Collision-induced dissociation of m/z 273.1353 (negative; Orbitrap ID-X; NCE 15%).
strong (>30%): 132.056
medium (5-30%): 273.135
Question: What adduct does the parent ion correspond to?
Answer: [M-H]-
Question: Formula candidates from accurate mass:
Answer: C14H26OS2 (+0.3 ppm), C14H18N4O2 (-1.5 ppm), C9H19ClN8 (+1.7 ppm), C13H22O6 (+3.4 ppm); 8 CHNOPSFCl formulas within 5 ppm
Question: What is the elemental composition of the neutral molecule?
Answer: C14H18N4O2
Question: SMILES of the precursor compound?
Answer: C1CCC(C)(NC(=O)Nc2ccn3ccnc3c2)CO1
